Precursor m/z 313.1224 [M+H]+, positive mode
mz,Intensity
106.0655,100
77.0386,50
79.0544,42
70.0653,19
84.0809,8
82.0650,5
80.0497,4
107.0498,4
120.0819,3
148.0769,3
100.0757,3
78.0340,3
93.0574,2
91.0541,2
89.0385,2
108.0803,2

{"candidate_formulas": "C11H21FN2O5S (-1.3 ppm), C14H20N2O4S (+2.4 ppm), C20H15F3 (+8.1 ppm); 49 CHNOPSFCl formulas within 10 ppm", "formula": "C14H20N2O4S", "fragments": "148.0769 C9H10NO+; 120.0819 C8H10N+; 106.0655 C7H8N+; 84.0809 C5H10N+; 82.0650 C5H8N+; 80.0497 C5H6N+; 77.0386 C6H5+; 70.0653 C4H8N+", "diagnostic_ions": "77.0386 = phenyl; 70.0653 = pyrrolinium (proline/pyrrolidine immonium)", "groups": "amide; alcohol; sulfonamide; benzene ring; pyrrolidine", "smiles": "CC(=O)Nc1ccc(C)c(S(=O)(=O)N2CCCC2CO)c1", "name": "N-(3-{[2-(hydroxymethyl)pyrrolidin-1-yl]sulfonyl}-4-methylphenyl)acetamide", "instrument": "Bruker timsTOF Pro 2", "collision_energy": "60 eV", "ccs": "162.8"}
